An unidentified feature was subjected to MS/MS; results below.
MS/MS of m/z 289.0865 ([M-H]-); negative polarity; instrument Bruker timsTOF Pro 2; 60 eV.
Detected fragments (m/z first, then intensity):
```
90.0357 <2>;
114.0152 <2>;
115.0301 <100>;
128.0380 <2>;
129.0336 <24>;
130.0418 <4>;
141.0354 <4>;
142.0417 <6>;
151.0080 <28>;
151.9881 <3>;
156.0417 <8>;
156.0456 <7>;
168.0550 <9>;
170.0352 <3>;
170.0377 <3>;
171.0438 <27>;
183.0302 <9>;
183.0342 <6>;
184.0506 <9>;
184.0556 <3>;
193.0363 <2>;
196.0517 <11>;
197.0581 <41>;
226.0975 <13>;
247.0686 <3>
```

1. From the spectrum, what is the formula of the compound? C14H15ClN4O
2. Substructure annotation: amide, benzene ring, aryl chloride
3. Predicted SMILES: O=C(Nc1ccc(-n2cncn2)c(Cl)c1)C1CCCC1
